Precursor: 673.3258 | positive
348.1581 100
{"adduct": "[2M+Na]+", "formula": "C20H23NO3", "precursor_ion": "C40H46N2NaO6+", "fragments": "348.1581 C20H23NNaO3+", "rdbe": "10", "instrument": "Bruker timsTOF Pro 2", "collision_energy": "20 eV", "ccs": "272.9"}
